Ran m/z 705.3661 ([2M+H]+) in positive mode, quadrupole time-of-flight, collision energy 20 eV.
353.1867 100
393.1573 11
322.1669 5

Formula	C21H24N2O3
Rdbe	11
